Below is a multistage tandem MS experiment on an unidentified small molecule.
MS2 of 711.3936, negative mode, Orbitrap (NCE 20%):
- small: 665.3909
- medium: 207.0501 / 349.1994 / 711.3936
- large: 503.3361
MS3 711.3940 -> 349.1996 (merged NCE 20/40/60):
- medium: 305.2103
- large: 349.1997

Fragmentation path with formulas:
C37H59O13- -(C17H30O8)-> C20H29O5-
1. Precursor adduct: [M+HCOO]-
2. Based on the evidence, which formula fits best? C36H58O11
3. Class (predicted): Triterpenoids
4. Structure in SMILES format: CC1(C)CCC2(C(=O)OC3OC(CO)C(O)C(O)C3O)CCC3(C)C(=CCC4C5(C)CC(O)C(O)C(C)(C)C5C(O)CC43C)C2C1O
